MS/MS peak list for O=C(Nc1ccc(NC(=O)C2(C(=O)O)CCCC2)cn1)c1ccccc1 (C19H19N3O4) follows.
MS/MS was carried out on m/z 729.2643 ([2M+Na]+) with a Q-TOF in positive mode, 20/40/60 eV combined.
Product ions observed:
- intense: 332.1374 [C18H19N3NaO2+]
- moderate: 237.0897 211.0847 [C11H12N2NaO+]
Collision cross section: 267.0
